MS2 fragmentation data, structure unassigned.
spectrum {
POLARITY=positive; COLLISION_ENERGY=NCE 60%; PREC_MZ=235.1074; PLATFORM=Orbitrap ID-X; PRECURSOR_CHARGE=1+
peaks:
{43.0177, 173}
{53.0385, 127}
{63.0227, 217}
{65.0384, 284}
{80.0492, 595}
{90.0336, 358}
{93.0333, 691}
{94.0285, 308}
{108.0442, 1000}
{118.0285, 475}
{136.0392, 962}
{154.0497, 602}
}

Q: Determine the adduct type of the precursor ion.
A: [M+H-H2O]+
Q: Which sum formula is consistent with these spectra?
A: C12H16N2O4
Q: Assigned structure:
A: Cc1nc(C(=O)N(C)CC(C)O)ccc1C(=O)O
